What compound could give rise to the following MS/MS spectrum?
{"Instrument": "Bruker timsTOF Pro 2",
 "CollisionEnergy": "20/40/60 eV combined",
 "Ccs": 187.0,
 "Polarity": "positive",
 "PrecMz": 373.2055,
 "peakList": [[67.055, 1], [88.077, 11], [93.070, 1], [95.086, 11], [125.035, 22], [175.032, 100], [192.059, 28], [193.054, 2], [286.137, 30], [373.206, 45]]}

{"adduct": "[M+H]+", "fragments": "286.137 C13H18F2N3O2+, 192.059 C6H8F2N3O2+, 175.032 C6H5F2N2O2+", "neutral_losses": "C4H9NO (morpholine) to 286.137", "formula": "C17H26F2N4O3", "smiles": "Cn1nc(C(=O)NCC2(N3CCOCC3)CCCCC2)cc1OC(F)F"}
